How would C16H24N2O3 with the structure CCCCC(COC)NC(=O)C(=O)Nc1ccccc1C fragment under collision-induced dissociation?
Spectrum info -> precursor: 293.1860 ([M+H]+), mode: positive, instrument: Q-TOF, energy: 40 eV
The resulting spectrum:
      m/e    Height
-------------------
  79.0542         3
  81.0700         2
  83.0859        44
  91.0543       100
  93.0567        11
 100.1124        31
 106.0656        37
 108.0811        80
 118.0653        10
 128.1068         5
 134.0609        70
 161.0726         2
CCS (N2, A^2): 176.2
